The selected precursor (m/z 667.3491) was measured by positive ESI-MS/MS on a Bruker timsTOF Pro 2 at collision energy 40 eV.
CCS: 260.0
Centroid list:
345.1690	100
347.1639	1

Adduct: [2M+Na]+
Neutral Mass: 322.1794
Formula: C19H22N4O
